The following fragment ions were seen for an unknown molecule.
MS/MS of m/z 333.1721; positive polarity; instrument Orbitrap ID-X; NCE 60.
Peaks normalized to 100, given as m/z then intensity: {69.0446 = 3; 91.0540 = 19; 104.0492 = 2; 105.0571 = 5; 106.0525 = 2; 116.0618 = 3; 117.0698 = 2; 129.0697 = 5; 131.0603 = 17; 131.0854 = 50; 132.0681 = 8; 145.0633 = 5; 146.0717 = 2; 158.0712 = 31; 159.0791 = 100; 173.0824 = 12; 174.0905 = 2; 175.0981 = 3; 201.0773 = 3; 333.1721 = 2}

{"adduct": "[M+H]+", "neutral_mass": "332.1637", "formula": "C20H20N4O", "groups": "amide, benzene ring, pyridine, imidazole", "smiles": "Cc1ccccc1C1(C(=O)NCc2ccc(-n3ccnc3)nc2)CC1"}
